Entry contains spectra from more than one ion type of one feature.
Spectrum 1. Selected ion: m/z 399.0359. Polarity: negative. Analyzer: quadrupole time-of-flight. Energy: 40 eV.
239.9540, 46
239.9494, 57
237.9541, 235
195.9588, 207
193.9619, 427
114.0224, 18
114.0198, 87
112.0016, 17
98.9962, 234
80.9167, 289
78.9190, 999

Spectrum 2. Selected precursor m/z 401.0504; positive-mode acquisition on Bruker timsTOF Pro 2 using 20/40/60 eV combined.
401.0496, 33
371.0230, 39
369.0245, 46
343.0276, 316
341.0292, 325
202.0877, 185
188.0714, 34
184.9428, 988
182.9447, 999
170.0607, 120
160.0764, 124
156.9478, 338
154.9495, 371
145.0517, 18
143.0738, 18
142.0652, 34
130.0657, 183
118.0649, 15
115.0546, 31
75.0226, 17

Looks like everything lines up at 400.0432 from 399.0359 as [M-H]-, 400.0431 from 401.0504 as [M+H]+ neutral.
1. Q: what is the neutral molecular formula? C19H17BrN2O3
2. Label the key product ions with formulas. from the [M+H]+ precursor, 341.0292 C17H14BrN2O+, 202.0877 C12H12NO2+, 182.9447 C7H4BrO+, 154.9495 C6H4Br+, 130.0657 C9H8N+
3. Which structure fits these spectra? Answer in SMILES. C(=O)(OC)C(Cc1c[nH]c2ccccc12)NC(=O)c1ccccc1Br
